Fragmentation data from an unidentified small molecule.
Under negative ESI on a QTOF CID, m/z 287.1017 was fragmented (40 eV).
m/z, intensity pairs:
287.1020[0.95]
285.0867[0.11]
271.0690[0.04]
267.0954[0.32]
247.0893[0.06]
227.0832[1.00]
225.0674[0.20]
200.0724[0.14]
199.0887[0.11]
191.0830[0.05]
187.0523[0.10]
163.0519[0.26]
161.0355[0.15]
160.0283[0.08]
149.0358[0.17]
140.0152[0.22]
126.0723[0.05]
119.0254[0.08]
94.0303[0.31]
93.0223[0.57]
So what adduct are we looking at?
[M-H]-
What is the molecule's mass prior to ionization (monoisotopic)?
288.1086
m/z 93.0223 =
C5H3NO-
Give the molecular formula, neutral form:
C13H15F3N2O2
Structure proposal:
CC1(C)C(C(F)(F)F)CCN1C(=O)c1cncc(O)c1
